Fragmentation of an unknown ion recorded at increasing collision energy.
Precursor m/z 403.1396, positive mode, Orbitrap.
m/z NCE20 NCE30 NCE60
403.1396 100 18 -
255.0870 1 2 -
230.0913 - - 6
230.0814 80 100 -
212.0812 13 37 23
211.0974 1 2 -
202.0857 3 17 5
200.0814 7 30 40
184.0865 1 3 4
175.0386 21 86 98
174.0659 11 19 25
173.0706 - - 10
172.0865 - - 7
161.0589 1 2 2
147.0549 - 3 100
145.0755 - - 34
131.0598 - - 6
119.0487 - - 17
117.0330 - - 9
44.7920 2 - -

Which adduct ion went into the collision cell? [M+H]+
Fragmentation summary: 230.0814 C13H12NO3+, 212.0812 C12H10N3O+, 202.0857 C12H12NO2+, 200.0814 C11H10N3O+, 175.0386 C10H7O3+, 174.0659 C9H8N3O+, 119.0487 C8H7O+
Top-ranked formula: C22H18N4O4
Propose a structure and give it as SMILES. COc1cccc2cc(C(=O)N3CC(n4nc(-c5ccncc5)ccc4=O)C3)oc12
